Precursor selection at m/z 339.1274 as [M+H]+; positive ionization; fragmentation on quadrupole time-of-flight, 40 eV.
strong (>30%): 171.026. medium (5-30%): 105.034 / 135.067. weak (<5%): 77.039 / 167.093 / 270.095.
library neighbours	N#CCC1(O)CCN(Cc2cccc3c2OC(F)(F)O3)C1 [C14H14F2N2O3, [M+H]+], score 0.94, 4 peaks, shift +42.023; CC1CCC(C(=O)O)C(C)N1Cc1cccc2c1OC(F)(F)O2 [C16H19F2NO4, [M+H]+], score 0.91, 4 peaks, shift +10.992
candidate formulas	C15H16F2N4O3 (+3.2 ppm), C15H24F2O2S2 (+4.6 ppm), C17H23ClN2OS (-5.4 ppm), C13H16ClFN8 (+9.1 ppm); 68 CHNOPSFCl formulas within 10 ppm
formula	C15H16F2N4O3
name	5-[(2S,4R)-1-[(2,2-difluoro-1,3-dioxaindan-5-yl)methyl]-4-methoxypyrrolidin-2-yl]-1H-1,2,4-triazole
smiles	O1c2ccc(CN3CC(OC)CC3c3ncn[nH]3)cc2OC1(F)F
